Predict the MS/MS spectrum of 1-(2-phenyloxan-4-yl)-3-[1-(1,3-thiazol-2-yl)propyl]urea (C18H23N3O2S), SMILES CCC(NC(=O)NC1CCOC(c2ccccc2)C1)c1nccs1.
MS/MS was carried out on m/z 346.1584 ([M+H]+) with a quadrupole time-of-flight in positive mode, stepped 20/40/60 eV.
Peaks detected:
ms2 = {86.006: 8, 98.006: 13, 117.070: 15, 126.038: 100, 128.063: 5, 143.064: 37, 169.044: 10}
Collision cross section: 187.0
